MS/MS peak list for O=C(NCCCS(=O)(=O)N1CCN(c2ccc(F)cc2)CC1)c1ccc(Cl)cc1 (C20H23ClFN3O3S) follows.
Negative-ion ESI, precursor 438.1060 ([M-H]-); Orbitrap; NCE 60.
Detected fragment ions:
  41.9980;0.05 (CNO-)
  63.9619;0.28 (O2S-)
  64.9697;1.00 (HO2S-)
  124.0560;0.03
  154.0058;0.19
  243.0605;0.03 (C10H12FN2O2S-)
